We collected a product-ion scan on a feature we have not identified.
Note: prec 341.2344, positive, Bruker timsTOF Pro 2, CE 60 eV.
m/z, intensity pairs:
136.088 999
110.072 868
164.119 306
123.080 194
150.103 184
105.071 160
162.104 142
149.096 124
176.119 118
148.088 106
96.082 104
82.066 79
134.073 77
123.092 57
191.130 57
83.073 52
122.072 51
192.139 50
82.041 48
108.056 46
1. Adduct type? [M+H]+
2. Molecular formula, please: C20H28N4O
3. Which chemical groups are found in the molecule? tertiary amine, benzene ring, piperidine
4. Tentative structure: Cc1cccc(C)c1OCCN1CCCC(c2nnc3n2CCC3)C1
5. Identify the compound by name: 1-[2-(2,6-dimethylphenoxy)ethyl]-3-{5H,6H,7H-pyrrolo[2,1-c][1,2,4]triazol-3-yl}piperidine
